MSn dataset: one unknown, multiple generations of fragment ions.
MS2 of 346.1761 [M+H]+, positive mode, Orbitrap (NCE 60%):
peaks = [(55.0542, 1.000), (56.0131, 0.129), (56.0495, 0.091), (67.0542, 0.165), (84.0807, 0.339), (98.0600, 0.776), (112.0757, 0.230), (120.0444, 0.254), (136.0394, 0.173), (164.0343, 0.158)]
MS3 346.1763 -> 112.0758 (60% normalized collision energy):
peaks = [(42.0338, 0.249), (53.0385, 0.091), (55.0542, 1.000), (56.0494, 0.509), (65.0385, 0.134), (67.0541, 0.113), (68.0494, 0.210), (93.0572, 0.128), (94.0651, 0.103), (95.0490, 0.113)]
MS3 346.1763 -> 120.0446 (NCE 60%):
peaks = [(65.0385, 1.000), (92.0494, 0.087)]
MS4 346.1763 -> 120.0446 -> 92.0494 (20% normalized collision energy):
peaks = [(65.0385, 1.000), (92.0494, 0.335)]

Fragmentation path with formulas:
C18H24N3O4+ -(C12H14N2O3)-> C6H10NO+
C18H24N3O4+ -(C11H18N2O3)-> C7H6NO+ -(CO)-> C6H6N+
Neutral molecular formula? C18H23N3O4. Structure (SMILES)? O=C(O)c1ccc(NC(=O)C2CCN(C(=O)N3CCCC3)CC2)cc1.
